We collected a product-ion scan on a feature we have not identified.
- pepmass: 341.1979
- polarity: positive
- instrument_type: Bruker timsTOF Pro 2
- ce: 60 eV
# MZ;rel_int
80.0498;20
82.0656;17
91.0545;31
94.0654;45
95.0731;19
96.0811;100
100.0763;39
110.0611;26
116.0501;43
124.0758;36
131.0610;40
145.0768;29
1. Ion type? [M+H]+
2. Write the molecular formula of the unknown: C19H24N4O2
3. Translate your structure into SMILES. c1cc(CN2CCOCC2)cc(-c2noc(C34CCN(CC3)C4)n2)c1
